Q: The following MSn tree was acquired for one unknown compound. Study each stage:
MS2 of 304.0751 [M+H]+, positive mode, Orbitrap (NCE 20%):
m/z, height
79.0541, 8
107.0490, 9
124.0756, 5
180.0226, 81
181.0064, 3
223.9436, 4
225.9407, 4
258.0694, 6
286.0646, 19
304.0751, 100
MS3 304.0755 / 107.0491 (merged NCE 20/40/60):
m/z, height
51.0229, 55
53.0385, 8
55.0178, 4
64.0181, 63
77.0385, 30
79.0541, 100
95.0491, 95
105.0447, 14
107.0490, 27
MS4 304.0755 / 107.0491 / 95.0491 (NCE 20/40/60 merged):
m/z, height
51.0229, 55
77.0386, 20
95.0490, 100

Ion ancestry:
C14H14N3O3S+, minus C7H7N3O2S gives C7H7O+, minus C gives C6H7O+
Q: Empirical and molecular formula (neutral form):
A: C14H13N3O3S
Q: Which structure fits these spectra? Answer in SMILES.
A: C1CC2CC(C(=O)O)C1N2C(=O)c1ncnc2ccsc12
